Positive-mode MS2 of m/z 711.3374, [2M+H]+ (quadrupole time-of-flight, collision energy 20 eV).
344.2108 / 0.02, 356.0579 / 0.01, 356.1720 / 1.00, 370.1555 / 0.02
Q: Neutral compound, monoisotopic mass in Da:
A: 355.1644
Q: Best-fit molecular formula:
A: C18H21N5O3
Q: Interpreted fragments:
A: 356.1720 C18H22N5O3+
